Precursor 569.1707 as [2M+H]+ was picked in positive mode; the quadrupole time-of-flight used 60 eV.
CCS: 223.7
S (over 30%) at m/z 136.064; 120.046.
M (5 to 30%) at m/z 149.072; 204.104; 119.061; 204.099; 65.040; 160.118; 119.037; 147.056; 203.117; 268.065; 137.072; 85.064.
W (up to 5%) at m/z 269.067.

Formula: C12H16N2O4S
Fragments: 136.064 C7H8N2O+; 120.046 C7H6NO+; 119.061 C7H7N2+
Smiles: NC(=O)c1ccc(NS(=O)(=O)CC2CCCO2)cc1
